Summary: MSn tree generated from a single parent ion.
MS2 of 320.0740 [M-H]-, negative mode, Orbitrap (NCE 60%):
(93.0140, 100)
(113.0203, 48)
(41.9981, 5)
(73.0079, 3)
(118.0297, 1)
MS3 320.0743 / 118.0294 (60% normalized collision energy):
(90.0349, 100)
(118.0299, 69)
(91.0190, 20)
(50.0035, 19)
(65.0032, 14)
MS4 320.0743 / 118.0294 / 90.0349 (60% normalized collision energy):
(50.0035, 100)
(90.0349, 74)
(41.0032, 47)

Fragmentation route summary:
C16H12F2NO4-, minus C9H8F2O3 gives C7H4NO-, minus CO gives C6H4N-
Composition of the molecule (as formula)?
C16H13F2NO4
Propose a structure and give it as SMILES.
COc1cc(CNC(=O)c2cc(F)ccc2F)ccc1C(=O)O
